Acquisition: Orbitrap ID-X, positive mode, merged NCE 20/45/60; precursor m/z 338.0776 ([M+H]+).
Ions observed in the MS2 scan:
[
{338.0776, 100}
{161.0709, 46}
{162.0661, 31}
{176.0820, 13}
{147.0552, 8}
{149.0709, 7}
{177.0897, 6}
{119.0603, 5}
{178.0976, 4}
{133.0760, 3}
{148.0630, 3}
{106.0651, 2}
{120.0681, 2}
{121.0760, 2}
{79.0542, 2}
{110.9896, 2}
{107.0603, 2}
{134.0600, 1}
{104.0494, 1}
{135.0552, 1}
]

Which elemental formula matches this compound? C12H14F3N3O3S
Resolved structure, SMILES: Cn1nccc1-c1ccc(CNS(=O)(=O)CCC(F)(F)F)o1
